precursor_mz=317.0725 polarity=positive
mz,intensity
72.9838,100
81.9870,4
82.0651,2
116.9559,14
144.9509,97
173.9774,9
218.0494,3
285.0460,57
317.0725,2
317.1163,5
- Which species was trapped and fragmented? [M+H]+
- Identify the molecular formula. C13H17ClN2O3S
- Compound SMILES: COC(=O)N1CCC(CNC(=O)c2ccc(Cl)s2)CC1
- MS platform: Orbitrap ID-X, MSn scans merged into one pseudo-MS2
- Collision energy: merged NCE 20/30/40/60
